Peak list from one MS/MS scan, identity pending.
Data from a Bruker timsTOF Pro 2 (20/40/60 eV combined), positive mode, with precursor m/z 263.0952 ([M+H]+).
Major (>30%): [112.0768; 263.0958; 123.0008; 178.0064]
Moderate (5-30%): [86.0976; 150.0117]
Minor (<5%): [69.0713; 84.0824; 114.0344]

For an [M+H]+ ion, the uncharged species has mass 263.0952 - 1.0073 = 262.0879 Da.
24 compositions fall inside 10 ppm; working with C14H15ClN2O (+2.4 ppm; RDBE 8).
Major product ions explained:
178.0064 C9H5ClNO+, loss of piperidine (C5H11N)
150.0117 C8H5ClN+, loss of C6H11NO
112.0768 C6H10NO+, loss of C8H6ClN
86.0976 C5H12N+, loss of C9H4ClNO
84.0824 C5H10N+, loss of C9H6ClNO; tetrahydropyridinium (piperidine type)
69.0713 C5H9+, loss of C9H7ClN2O
Output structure O=C(c1cc2cc(Cl)ccc2[nH]1)N1CCCCC1, formula C14H15ClN2O.
